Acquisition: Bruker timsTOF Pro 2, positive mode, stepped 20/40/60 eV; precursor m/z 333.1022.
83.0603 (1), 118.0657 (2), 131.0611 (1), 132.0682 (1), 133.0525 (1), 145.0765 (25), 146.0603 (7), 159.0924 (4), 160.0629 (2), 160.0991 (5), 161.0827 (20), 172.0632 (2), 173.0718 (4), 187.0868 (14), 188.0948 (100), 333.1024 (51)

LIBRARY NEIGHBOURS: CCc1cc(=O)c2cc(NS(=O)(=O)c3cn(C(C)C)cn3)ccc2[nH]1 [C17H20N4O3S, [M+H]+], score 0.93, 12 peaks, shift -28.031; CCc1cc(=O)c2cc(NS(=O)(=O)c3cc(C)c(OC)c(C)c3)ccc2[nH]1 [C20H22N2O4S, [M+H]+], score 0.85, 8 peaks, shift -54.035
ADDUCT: [M+H]+
NEUTRAL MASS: 332.0943
CANDIDATE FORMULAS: C15H16N4O3S (+1.8 ppm), C14H19Cl2FN4 (-6.5 ppm), C13H21ClF3O2P (+8.9 ppm); 82 CHNOPSFCl formulas within 10 ppm
FORMULA: C15H16N4O3S
FRAGMENTS: 188.0948 C11H12N2O+; 187.0868 C11H11N2O+; 159.0924 C10H11N2+; 146.0603 C9H8NO+; 145.0765 C9H9N2+
SMILES: CCc1cc(=O)c2cc(NS(=O)(=O)c3cn(C)cn3)ccc2[nH]1
